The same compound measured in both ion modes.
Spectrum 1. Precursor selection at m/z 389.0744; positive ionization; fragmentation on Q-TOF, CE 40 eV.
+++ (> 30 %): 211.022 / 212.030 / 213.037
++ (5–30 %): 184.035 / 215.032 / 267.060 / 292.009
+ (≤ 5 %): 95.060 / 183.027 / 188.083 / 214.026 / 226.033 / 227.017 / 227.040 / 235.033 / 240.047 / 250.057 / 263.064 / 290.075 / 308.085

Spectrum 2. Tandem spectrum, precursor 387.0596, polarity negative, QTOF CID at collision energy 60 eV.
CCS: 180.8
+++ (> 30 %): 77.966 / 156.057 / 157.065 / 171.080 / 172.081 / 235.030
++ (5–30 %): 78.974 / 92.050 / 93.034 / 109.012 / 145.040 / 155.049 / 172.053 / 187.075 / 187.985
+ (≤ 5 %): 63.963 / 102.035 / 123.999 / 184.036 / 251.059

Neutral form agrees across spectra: 388.0671 from 389.0744 as [M+H]+; 388.0669 from 387.0596 as [M-H]-.
Predicted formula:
C17H16N4O3S2
Write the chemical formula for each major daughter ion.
from the [M-H]- precursor, 187.985 C6H6NO2S2-; 156.057 C9H6N3-; 109.012 C6H5S-; 78.974 HNO2S-; 77.966 NO2S-
Proposed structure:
Cn1ccc(NC(=O)c2ccccc2Sc2ccc(S(N)(=O)=O)cc2)n1
